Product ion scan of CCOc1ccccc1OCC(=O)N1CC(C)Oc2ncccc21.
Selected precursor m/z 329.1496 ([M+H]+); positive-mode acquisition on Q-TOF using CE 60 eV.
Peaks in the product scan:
Ion m/z, I(rel), annotation
67.0425, 60, C4H5N+
77.0393, 341, C6H5+
80.0501, 64, C5H6N+
91.0549, 111, C7H7+
93.0341, 77, C6H5O+
93.0451, 169, C5H5N2+
94.0292, 173, C5H4NO+
95.0370, 999, C5H5NO+
103.0295, 52, C6H3N2+
110.0483, 162, C5H6N2O+
120.0449, 100, C7H6NO+
121.0289, 245, C7H5O2+
121.0402, 213, C6H5N2O+
122.0375, 148, C7H6O2+
122.0610, 54, C7H8NO+
133.0763, 72, C8H9N2+
147.0558, 60, C8H7N2O+
149.0712, 105, C8H9N2O+
163.0873, 78, C9H11N2O+
Collision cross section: 175.1
